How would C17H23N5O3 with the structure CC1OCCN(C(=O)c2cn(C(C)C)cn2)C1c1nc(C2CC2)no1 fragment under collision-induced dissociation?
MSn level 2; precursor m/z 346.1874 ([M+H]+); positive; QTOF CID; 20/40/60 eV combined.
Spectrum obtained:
{"peak_mz": [137.0716, 95.0242, 346.1877, 236.1400, 68.0132],
 "RelativeIntensity": [100, 85, 36, 19, 2],
 "ion": ["C7H9N2O+", "C4H3N2O+", "C17H24N5O3+", "C12H18N3O2+", "C3H2NO+"]}
Ion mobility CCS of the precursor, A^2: 185.6
